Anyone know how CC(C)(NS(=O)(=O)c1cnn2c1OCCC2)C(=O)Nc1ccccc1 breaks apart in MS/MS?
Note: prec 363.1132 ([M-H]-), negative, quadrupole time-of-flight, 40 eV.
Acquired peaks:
63.9646;57
77.9664;685
79.9825;43
92.0516;999
93.0465;247
120.0128;45
123.0560;394
160.0769;349
161.0723;27
162.0208;43
177.1023;48
183.0102;100
184.0183;88
187.0181;147
202.0300;969
211.0565;27
239.0486;76
239.0550;28
242.0607;218
363.1138;38
Ion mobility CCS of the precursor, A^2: 180.1
